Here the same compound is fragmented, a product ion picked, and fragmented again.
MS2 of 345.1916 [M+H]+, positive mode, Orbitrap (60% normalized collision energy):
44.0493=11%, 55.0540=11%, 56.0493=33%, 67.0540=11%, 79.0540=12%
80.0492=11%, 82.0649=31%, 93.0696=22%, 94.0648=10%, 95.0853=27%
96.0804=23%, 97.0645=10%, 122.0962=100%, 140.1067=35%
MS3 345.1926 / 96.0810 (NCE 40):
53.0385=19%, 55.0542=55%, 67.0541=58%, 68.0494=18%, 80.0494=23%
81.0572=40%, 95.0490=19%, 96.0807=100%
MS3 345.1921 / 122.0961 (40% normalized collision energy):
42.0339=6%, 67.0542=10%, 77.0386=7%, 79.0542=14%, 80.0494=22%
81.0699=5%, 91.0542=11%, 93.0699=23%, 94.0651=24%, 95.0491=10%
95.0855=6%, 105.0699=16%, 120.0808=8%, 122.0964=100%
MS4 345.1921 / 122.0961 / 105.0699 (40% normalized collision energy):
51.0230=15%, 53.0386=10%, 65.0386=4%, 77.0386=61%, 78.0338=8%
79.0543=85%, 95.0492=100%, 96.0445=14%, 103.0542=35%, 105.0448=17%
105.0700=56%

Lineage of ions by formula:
C18H25N4O3+, minus C12H15N3O3 gives C6H10N+
C18H25N4O3+, minus C10H13N3O3 gives C8H12N+, minus H3N gives C8H9+
Deduce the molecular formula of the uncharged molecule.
C18H24N4O3
Which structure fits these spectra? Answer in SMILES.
CC1(c2cccc(NC(=O)CCC3CCNCC3)c2)NC(=O)NC1=O
